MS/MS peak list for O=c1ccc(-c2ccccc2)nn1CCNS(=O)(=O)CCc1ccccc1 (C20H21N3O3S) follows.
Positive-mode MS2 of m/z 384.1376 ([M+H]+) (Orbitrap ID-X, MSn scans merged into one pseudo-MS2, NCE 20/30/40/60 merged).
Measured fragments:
Intense (over 30%):
105.070 [C8H9+]; 199.086 [C12H11N2O+]; 384.137 [C20H22N3O3S+]
Moderate (5 to 30%):
51.023; 77.038 [C6H5+]; 79.054 [C6H7+]; 95.049; 103.054 [C8H7+]; 128.049; 130.065; 171.092 [C11H11N2+]; 173.071 [C10H9N2O+]
Faint (up to 5%):
80.013 [C4H2NO+]; 96.044; 129.057; 144.081; 154.065; 158.060; 184.063 [C11H8N2O+]; 320.175
